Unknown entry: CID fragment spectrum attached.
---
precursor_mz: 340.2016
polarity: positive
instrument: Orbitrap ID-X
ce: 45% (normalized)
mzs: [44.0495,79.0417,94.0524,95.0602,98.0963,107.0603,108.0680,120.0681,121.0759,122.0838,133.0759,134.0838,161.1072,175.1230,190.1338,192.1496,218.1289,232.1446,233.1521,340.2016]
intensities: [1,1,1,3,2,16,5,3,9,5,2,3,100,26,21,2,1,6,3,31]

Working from [M+H]+: M = 340.2016 - 1.0073 = 339.1943 Da.
Formula: C20H25N3O2, -1.0 ppm, RDBE 10 (one of 14 candidates at 5 ppm).
Annotated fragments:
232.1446 C13H18N3O+, loss of C7H8O
190.1338 C11H16N3+, loss of C9H10O2
175.1230 C11H15N2+, loss of C9H11NO2
161.1072 C10H13N2+, loss of C10H13NO2
122.0838 C7H10N2+, loss of C13H16NO2
121.0759 C7H9N2+, loss of C13H17NO2
108.0680 C6H8N2+, loss of C14H18NO2
107.0603 C6H7N2+, loss of C14H19NO2
95.0602 C5H7N2+, loss of C15H19NO2
Candidate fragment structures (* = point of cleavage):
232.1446 *CC(=O)NCC1CCN(c2ccncc2)CC1
190.1338 *NCC1CCN(c2ccncc2)CC1
175.1230 *CC1CCN(c2ccncc2)CC1
161.1072 *C1CCN(c2ccncc2)CC1
Annotation: Cc1ccccc1OCC(=O)NCC1CCN(c2ccncc2)CC1, C20H25N3O2
